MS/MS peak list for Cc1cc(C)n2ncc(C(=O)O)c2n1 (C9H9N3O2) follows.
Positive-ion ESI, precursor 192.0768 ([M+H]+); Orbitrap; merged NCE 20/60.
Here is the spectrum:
42.034 5
51.023 3
65.039 7
66.034 3
67.029 5
78.034 15
92.049 6
119.060 6
146.071 4 C8H8N3+
164.082 6 C8H10N3O+
174.067 18 C9H8N3O+
192.077 100 C9H10N3O2+
